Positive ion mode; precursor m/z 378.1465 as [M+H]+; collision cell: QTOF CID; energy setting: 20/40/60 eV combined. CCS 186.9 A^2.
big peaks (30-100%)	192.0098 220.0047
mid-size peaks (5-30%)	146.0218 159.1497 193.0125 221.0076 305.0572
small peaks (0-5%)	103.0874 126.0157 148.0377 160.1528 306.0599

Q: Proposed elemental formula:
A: C16H22F3N3O2S
Q: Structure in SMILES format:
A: CCN(CC(=O)NC(C)(C)C)C(=O)CSc1ccc(C(F)(F)F)cn1
Q: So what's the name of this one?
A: N-tert-butyl-2-(N-ethyl-2-{[5-(trifluoromethyl)pyridin-2-yl]sulfanyl}acetamido)acetamide
